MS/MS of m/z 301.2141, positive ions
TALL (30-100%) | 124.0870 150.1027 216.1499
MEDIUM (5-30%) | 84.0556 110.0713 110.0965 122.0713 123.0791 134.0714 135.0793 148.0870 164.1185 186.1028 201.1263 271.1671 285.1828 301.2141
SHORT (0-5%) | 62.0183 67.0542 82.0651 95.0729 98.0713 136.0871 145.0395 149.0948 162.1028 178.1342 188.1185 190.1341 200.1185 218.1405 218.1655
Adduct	[M+H]+
Neutral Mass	300.2062
Formula	C16H24N6
Fragments	216.1499 C13H18N3+, 201.1263 C12H15N3+, 164.1185 C9H14N3+, 150.1027 C8H12N3+, 124.0870 C6H10N3+
Rdbe	8
Smiles	Cn1cnnc1C1CCN(c2nccc(C(C)(C)C)n2)CC1
Instrument	Orbitrap ID-X
Collision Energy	NCE 60
